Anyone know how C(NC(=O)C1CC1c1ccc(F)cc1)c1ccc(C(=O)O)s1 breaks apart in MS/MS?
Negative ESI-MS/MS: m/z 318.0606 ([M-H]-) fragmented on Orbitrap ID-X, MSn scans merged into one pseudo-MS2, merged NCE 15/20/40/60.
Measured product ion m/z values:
41.9982(0.37) = CNO-, 82.9961(0.79) = C4H3S-, 110.0071(0.05) = C5H4NS-, 112.0227(0.09) = C5H6NS-, 135.0616(0.08) = C9H8F-, 178.0669(0.33) = C10H9FNO-, 274.0703(1.00) = C15H13FNOS-, 306.0601(0.06) = C15H13FNO3S-
